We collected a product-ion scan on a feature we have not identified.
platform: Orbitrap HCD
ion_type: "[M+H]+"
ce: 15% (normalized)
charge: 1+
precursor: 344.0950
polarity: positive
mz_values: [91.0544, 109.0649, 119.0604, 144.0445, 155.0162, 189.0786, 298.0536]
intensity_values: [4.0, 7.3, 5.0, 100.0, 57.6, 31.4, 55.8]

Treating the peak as [M+H]+ leaves a neutral of 344.0950 - 1.0073 = 343.0877 Da.
Mass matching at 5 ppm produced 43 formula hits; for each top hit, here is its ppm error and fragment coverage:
C18H17NO4S -0.3 ppm, 98%
C16H11F2N5O2 -1.0 ppm, 100%
C11H17N7O2S2 -2.3 ppm, 100%
C18H17NO4S and C16H11F2N5O2 tie on the fragments. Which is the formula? C18H17NO4S (-0.3 ppm, RDBE 11).
Fragments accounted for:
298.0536 C16H12NO3S+, loss of ethanol (C2H6O)
189.0786 C11H11NO2+, loss of C7H7O2S
155.0162 C7H7O2S+, loss of C11H11NO2
144.0445 C9H6NO+, loss of C9H12O3S
91.0544 C7H7+, loss of C11H11NO4S
Which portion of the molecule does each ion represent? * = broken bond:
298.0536 *C(=O)c1cc2ccccc2n1S(=O)(=O)c1ccc(C)cc1
189.0786 *n1c(C(=O)OCC)cc2ccccc21
155.0162 *S(=O)(=O)c1ccc(C)cc1
144.0445 *C(=O)c1cc2ccccc2n1*
The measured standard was NOD-IN-1 (C18H17NO4S), SMILES n1(S(=O)(=O)c2ccc(C)cc2)c(C(=O)OCC)cc2ccccc21.
Class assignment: Indolecarboxylic acids and derivatives
